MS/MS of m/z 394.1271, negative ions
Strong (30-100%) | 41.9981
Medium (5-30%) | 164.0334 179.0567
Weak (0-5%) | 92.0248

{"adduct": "[M-H]-", "candidate_formulas": "C18H17N7O4 (+0.4 ppm), C17H21N3O8 (+3.8 ppm), C10H22Cl2F3N9 (+4.2 ppm), C10H21F4N7O3S (-4.8 ppm); 67 CHNOPSFCl formulas within 5 ppm", "formula": "C18H17N7O4", "precursor_ion": "C18H16N7O4-", "diagnostic_ions": "41.9981 = cyanate", "smiles": "Cn1ccnc1C1(CNC(=O)c2ccc(-n3cc[nH]c3=O)cc2)NC(=O)NC1=O", "instrument": "Orbitrap ID-X", "collision_energy": "NCE 60"}
